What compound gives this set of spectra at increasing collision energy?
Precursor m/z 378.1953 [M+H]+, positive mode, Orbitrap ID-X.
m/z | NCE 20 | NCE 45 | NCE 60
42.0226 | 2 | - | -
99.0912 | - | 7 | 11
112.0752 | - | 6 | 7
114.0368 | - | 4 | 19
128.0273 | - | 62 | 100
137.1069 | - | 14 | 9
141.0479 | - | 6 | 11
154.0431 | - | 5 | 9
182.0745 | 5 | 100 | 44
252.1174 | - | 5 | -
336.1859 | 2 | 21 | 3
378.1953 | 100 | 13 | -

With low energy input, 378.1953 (C18H28N5O2S+) is the prominent product ion; with high energy input, 128.0273 (C4H6N3S+) is.
For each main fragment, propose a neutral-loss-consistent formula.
336.1859 C16H26N5OS+, 182.0745 C8H12N3S+, 141.0479 C6H9N2S+, 137.1069 C8H13N2+, 128.0273 C4H6N3S+, 99.0912 C5H11N2+
Neutral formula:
C18H27N5O2S
2D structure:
CC(=O)N1CCN(CC#CCOC2CCN(c3nc(C)ns3)CC2)CC1
